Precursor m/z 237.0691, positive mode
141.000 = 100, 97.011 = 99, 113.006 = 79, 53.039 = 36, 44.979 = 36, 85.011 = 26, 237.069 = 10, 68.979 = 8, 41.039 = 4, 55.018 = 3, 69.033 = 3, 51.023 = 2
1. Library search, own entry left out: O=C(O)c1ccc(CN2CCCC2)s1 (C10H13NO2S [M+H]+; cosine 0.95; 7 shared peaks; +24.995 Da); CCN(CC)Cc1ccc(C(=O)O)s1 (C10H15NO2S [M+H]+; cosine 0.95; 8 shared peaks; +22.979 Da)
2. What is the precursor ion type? [M+H]+
3. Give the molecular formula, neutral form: C11H12N2O2S
4. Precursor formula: C11H13N2O2S+
5. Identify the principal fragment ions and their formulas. 141.000 C6H5O2S+, 113.006 C5H5OS+, 97.011 C5H5S+, 85.011 C4H5S+
6. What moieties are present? carboxylic acid; thiophene; pyrazole
7. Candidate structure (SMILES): Cc1cc(C)n(Cc2ccc(C(=O)O)s2)n1
8. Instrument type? Orbitrap ID-X, MSn scans merged into one pseudo-MS2
9. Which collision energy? merged NCE 15/20/30/40/60
